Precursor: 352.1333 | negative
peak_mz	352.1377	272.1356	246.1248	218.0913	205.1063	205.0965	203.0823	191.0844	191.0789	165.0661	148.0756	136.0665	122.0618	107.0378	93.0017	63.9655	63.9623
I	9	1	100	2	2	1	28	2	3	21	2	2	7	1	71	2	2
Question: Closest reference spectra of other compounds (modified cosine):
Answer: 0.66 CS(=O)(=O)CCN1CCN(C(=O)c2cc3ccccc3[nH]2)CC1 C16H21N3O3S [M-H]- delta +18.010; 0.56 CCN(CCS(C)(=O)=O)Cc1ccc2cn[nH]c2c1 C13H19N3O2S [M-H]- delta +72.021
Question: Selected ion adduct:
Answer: [M-H]-
Question: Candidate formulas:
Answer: C14H25F2N3OS2 (-0.4 ppm), C16H23N3O4S (-1.0 ppm), C16H20F5NO2 (-2.4 ppm), C13H25Cl2N5O2 (+5.8 ppm); 65 CHNOPSFCl formulas within 10 ppm
Question: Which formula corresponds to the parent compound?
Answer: C16H23N3O4S
Question: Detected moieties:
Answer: amide; sulfone; tertiary amine; pyridine; pyrrolidine
Question: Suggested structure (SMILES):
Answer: CCc1cc(C(=O)NC2C3CC2N(CCS(C)(=O)=O)C3)cc(=O)[nH]1
Question: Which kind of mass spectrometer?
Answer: Bruker timsTOF Pro 2
Question: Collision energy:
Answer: stepped 20/40/60 eV
Question: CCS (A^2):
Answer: 185.0
